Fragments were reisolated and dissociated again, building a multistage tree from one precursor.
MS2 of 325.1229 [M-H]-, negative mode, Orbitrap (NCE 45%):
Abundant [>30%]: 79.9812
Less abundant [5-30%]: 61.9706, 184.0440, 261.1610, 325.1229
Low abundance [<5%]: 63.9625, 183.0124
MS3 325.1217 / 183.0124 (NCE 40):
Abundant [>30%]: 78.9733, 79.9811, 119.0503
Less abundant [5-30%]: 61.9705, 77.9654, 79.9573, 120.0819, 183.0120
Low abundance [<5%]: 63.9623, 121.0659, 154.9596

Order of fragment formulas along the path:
C15H21N2O4S-, minus C7H14N2O gives C8H7O3S-
1. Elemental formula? C15H22N2O4S
2. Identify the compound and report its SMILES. Cc1cc(C(=O)NC2CCCOCC2)cc(S(N)(=O)=O)c1C
